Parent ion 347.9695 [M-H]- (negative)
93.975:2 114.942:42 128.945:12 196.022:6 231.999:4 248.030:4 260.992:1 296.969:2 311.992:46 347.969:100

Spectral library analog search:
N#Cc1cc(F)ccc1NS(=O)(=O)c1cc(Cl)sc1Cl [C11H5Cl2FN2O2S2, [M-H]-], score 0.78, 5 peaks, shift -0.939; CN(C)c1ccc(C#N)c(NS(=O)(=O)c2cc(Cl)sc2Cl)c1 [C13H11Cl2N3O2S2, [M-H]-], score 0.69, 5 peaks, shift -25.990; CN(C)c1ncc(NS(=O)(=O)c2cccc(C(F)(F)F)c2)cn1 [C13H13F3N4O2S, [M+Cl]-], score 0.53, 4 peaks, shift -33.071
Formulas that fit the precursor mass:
C13H13Cl2NO2S2 (+0.9 ppm), C8H3F3N7O2PS (+2.6 ppm), C9H9ClN5O4PS (-9.6 ppm); 101 CHNOPSFCl formulas within 10 ppm
Predicted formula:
C13H13Cl2NO2S2
Elucidated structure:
CC(C)c1ccccc1NS(=O)(=O)c1cc(Cl)sc1Cl
Instrument:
Bruker timsTOF Pro 2
Which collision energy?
stepped 20/40/60 eV
CCS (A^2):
170.0
